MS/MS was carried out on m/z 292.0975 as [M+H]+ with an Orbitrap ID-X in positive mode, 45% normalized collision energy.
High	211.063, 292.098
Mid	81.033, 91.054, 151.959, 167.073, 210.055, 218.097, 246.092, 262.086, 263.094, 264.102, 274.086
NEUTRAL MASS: 291.0895
PRECURSOR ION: C18H14NO3+
FRAGMENTS: 274.086 C18H12NO2+; 264.102 C17H14NO2+; 263.094 C17H13NO2+; 262.086 C17H12NO2+; 246.092 C17H12NO+; 218.097 C16H12N+; 211.063 C13H9NO2+; 167.073 C12H9N+
NEUTRAL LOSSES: H2O (water) to 274.086, CO (carbon monoxide) to 264.102, CH2O (formaldehyde) to 262.086, CH2O2 (formic acid (or H2O + CO)) to 246.092
FORMULA: C18H13NO3
RDBE: 13
GROUPS: carboxylic acid, benzene ring, pyridine, furan
SMILES: O=C(O)c1c2c(nc3ccccc13)C(=Cc1ccco1)CC2
